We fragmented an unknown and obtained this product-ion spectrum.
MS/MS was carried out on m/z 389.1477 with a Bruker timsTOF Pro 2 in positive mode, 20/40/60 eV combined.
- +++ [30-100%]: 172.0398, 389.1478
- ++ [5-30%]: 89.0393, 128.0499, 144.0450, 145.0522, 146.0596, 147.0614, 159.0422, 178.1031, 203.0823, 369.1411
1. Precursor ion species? [M+H]+
2. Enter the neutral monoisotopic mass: 388.1399
3. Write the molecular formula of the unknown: C21H19F3N2O2
4. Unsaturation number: 12
5. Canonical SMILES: CC(Cc1ccccc1C(F)(F)F)N(C)C(=O)c1c[nH]c(=O)c2ccccc12
